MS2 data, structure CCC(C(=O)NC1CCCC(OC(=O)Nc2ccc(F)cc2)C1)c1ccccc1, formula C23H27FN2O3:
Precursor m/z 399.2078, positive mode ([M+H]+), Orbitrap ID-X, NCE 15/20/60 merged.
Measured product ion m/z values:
-----
244.1697,100 (C16H22NO+)
91.0539,43 (C7H7+)
164.1070,28 (C10H14NO+)
119.0853,27 (C9H11+)
81.0696,21 (C6H9+)
56.0492,14 (C3H6N+)
98.0962,12 (C6H12N+)
399.2084,4 (C23H28FN2O3+)
262.1804,3 (C16H24NO2+)
79.0539,2 (C6H7+)
-----
